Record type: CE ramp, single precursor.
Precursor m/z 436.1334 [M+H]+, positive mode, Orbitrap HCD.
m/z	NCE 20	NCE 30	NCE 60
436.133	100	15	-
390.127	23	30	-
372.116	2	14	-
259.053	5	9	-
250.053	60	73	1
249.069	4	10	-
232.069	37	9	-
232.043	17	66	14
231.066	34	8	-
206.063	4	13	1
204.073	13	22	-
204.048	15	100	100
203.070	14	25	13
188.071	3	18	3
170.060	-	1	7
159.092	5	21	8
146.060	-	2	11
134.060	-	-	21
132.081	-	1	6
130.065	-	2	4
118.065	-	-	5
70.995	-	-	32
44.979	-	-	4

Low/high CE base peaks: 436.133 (C23H22N3O4S+) / 204.048 (C11H10NOS+).
- Molecular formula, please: C23H21N3O4S
- Class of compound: Organic acids and derivatives > Carboxylic acids and derivatives
- Which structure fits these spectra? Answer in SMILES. COc1ccccc1-c1nc(CC(=O)NC(Cc2c[nH]c3ccccc23)C(=O)O)cs1
